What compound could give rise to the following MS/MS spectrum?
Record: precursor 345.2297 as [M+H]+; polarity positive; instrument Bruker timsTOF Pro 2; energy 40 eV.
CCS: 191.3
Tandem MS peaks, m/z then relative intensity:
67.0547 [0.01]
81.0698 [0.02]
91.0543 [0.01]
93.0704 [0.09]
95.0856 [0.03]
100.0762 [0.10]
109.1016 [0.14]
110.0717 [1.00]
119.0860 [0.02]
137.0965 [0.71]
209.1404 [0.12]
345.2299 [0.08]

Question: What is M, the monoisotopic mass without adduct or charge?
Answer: 344.2212
Question: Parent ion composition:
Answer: C19H29N4O2+
Question: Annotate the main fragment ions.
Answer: 137.0965 C9H13O+, 110.0717 C5H8N3+, 109.1016 C8H13+
Question: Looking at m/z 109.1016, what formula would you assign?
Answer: C8H13+
Question: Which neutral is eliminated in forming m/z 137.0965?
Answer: C10H16N4O
Question: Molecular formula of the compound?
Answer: C19H28N4O2
Question: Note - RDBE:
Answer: 8
Question: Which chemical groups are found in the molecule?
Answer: amide, methoxy, pyrrolidine
Question: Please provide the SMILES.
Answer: COC1CC(c2nnc3n2CCC3)N(C(=O)C=C2CCC(C)CC2)C1
